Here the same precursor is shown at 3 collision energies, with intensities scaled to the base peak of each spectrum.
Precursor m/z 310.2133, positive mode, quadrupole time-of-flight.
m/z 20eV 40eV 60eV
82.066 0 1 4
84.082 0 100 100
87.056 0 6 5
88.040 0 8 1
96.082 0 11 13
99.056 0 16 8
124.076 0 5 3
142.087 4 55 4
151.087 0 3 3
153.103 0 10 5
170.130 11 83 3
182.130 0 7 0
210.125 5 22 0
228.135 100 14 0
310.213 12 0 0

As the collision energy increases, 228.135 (C10H18N3O3+) gives way to 84.082 (C5H10N+) as the dominant ion.
Adduct	[M+H]+
Formula	C16H27N3O3
Smiles	O=C(COC1CCCCC1)N1CCCC(N2CCNC2=O)C1
